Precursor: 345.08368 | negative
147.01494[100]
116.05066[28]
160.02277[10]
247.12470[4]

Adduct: [M+Cl]-
Monoisotopic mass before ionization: 310.1140
Which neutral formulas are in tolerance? C18H18N2OS (+0.9 ppm), C13H13F3N6 (-3.5 ppm), C9H19ClN6O4 (-4.4 ppm), C23H15F (-4.8 ppm); 23 CHNOPSFCl formulas within 5 ppm
What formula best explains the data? C18H18N2OS
RDBE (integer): 11
Name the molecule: N-(3,5-dimethylphenyl)-2-(1H-indol-3-ylsulfanyl)acetamide
Please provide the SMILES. Cc1cc(C)cc(NC(=O)CSc2c[nH]c3ccccc23)c1
MS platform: Orbitrap ID-X
Energy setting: NCE 60%
